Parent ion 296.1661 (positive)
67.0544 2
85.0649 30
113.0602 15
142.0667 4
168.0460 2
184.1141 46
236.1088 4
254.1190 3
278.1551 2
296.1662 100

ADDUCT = [M+H]+
FORMULA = C16H22FNO3
FRAGMENTS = 254.1190 C13H17FNO3+, 236.1088 C13H15FNO2+, 184.1141 C10H15FNO+, 142.0667 C7H9FNO+, 113.0602 C6H9O2+, 85.0649 C5H9O+
NAME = N-(3-fluoro-4-methoxyphenyl)-N-(propan-2-yl)oxane-4-carboxamide
SMILES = COc1ccc(N(C(=O)C2CCOCC2)C(C)C)cc1F
INSTRUMENT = Bruker timsTOF Pro 2
COLLISION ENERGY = 20 eV
CCS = 167.2
